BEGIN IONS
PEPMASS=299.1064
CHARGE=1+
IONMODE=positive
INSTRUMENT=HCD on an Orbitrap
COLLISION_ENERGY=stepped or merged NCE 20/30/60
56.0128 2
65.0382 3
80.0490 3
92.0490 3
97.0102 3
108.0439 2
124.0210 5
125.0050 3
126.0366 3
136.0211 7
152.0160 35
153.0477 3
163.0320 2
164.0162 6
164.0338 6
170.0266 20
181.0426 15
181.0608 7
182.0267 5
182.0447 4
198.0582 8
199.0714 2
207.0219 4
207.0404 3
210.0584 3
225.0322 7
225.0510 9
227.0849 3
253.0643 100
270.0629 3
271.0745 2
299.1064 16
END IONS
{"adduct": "[M+H]+", "formula": "C13H18N2O4S", "rdbe": "6", "smiles": "CCOC(=O)c1c(N)sc2c1CCN(C(=O)OCC)C2"}
